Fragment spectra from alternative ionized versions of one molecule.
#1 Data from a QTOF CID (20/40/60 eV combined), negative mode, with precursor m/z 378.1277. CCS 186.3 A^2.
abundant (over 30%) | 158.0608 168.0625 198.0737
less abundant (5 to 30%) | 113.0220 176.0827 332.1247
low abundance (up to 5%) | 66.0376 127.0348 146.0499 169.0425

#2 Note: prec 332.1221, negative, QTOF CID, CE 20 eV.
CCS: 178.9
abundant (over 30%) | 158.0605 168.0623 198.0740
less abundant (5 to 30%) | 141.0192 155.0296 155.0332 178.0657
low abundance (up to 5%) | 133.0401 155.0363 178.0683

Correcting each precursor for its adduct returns 333.1295 from 378.1277 as [M+HCOO]-; 333.1294 from 332.1221 as [M-H]-.
1. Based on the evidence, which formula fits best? C17H17F2N3O2
2. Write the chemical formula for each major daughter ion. from the [M-H]- precursor, 198.0740 C10H10F2NO-; 168.0623 C9H8F2N-; 158.0605 C10H8NO-; 155.0332 C8H5F2O-; 133.0401 C7H5N2O-
3. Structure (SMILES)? O=C(NCc1cccnc1)N1CCOC(c2ccc(F)c(F)c2)C1
4. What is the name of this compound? 2-(3,4-difluorophenyl)-N-[(pyridin-3-yl)methyl]morpholine-4-carboxamide
